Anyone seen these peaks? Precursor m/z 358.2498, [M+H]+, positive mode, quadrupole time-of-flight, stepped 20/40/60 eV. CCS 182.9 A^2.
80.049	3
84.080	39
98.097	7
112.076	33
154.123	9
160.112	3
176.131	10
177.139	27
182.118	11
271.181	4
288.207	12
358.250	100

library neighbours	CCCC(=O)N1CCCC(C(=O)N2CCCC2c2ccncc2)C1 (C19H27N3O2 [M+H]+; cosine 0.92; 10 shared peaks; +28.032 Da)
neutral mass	357.2416
formula	C21H31N3O2
groups	amide, pyridine, piperidine
smiles	CC(C)C(=O)N1CCCC(C(=O)N2CCCCCC2c2ccncc2)C1
name	2-methyl-1-{3-[2-(pyridin-4-yl)azepane-1-carbonyl]piperidin-1-yl}propan-1-one
